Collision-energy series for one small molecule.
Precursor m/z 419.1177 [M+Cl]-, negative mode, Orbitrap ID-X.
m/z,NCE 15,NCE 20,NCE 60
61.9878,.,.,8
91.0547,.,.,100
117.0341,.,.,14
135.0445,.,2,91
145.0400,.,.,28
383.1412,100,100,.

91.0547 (C7H7-) becomes the base peak at high energy, while 383.1412 (C21H20FN2O4-) holds that role at low energy.
1. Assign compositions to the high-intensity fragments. 383.1412 C21H20FN2O4-; 135.0445 C8H7O2-; 117.0341 C8H5O-; 91.0547 C7H7-
2. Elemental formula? C21H21FN2O4
3. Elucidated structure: O=C(Cc1cccc(C(=O)O)c1)NC1CCN(C(=O)c2ccccc2F)CC1
